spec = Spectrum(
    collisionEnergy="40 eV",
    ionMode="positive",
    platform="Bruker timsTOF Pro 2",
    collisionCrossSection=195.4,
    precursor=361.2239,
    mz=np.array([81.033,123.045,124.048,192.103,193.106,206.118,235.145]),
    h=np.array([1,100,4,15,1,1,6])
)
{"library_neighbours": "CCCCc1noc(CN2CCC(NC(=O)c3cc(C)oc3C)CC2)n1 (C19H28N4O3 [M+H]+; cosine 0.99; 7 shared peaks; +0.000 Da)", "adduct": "[M+H]+", "neutral_mass": "360.2161", "candidate_formulas": "C19H28N4O3 (+1.3 ppm), C16H32ClF3N2O (+3.0 ppm), C17H33N2O4P (-3.2 ppm); 29 CHNOPSFCl formulas within 10 ppm", "formula": "C19H28N4O3", "precursor_ion": "C19H29N4O3+", "fragments": "235.145 C13H19N2O2+, 192.103 C11H14NO2+, 123.045 C7H7O2+", "name": "N-{1-[(3-tert-butyl-1,2,4-oxadiazol-5-yl)methyl]piperidin-4-yl}-2,5-dimethylfuran-3-carboxamide", "smiles": "Cc1cc(C(=O)NC2CCN(Cc3nc(C(C)(C)C)no3)CC2)c(C)o1"}
